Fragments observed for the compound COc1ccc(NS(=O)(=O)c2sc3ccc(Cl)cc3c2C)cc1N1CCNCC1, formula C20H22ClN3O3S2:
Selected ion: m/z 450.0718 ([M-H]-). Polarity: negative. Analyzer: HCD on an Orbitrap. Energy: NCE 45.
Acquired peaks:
Mass = 180.9881,244.9493,435.0463,407.0278,181.9595,224.9776,179.9803,243.9419
Abundance = 100,26,9,5,4,3,3,2
ion = C9H6ClS-,-,C19H18ClN3O3S2-,C18H16ClN2O3S2-,-,-,-,-
